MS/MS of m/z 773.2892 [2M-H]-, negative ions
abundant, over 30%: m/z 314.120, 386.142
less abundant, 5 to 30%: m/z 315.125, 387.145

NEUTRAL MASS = 387.1482
FORMULA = C21H22FNO5
SMILES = C1(N(CCC(=O)O)C(=O)c2ccc(Oc3cccc(F)c3)cc2)CCOCC1
INSTRUMENT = Bruker timsTOF Pro 2
COLLISION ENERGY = 40 eV
CCS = 276.0
